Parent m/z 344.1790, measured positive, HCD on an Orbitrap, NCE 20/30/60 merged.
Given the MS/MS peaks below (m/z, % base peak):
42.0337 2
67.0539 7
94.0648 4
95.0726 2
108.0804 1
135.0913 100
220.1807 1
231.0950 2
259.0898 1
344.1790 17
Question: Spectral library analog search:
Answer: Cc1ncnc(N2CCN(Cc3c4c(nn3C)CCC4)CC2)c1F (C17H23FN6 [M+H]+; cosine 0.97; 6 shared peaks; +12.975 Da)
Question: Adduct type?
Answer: [M+H]+
Question: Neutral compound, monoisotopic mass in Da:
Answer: 343.1718
Question: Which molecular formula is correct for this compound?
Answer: C19H25N3OS
Question: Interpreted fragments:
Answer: 135.0913 C8H11N2+; 94.0648 C6H8N+; 67.0539 C5H7+
Question: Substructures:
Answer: amide; thiophene; pyrazole
Question: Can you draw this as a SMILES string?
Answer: n1c(CN(C(=O)Cc2cccs2)C2CCCC2)c2c(n1C)CCC2
